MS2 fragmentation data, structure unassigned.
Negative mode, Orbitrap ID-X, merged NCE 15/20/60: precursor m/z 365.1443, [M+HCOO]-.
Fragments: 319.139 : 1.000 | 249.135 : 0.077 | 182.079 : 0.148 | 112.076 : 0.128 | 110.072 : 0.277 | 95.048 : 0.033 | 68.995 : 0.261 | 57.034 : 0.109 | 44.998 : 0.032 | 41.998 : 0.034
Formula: C13H19F3N4O2
Smiles: FC(F)(F)C1(O)CCCN(C(=O)Nc2cc(C)nn2C)CC1
